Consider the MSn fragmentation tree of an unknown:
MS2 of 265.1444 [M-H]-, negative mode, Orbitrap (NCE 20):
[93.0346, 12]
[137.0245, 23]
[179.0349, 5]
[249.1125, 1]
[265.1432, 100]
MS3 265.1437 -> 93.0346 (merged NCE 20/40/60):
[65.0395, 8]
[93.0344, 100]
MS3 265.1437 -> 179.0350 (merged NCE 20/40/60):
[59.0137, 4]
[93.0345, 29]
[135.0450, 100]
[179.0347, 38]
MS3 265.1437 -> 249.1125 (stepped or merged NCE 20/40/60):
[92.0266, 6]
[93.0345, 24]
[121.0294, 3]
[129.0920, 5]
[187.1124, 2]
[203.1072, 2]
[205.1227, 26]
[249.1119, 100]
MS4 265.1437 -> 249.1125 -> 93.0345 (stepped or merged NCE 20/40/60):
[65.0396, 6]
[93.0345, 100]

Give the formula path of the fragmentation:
C15H21O4- -(C9H16O3)-> C6H5O-
C15H21O4- -(C6H14)-> C9H7O4-
C15H21O4- -(CH4)-> C14H17O4- -(C8H12O3)-> C6H5O-
formula	C15H22O4
np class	Terpenoids / Sesquiterpenoids
smiles	c1(C(=O)O)ccc(C(C)(O)CCCC(C)C)c(O)c1
name	S-Sydonic acid
reported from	Aspergillus sydowii, Penicillium expansum and 1 more
